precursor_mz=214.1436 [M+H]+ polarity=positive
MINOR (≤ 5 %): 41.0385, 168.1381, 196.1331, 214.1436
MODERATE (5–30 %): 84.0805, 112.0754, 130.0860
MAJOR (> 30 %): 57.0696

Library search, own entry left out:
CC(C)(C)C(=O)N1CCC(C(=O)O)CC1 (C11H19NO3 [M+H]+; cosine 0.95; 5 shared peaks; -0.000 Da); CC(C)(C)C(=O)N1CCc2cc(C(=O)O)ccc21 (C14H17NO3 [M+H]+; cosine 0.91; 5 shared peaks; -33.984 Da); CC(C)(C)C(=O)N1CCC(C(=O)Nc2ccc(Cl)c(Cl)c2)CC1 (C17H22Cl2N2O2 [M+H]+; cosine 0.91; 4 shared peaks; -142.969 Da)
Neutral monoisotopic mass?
213.1365
Give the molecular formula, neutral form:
C11H19NO3
Anyone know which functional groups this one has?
carboxylic acid, amide, piperidine
Molecular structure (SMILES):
CC(C)(C)C(=O)N1CCCC(C(=O)O)C1
Instrument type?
Orbitrap ID-X
Collision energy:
30% (normalized)
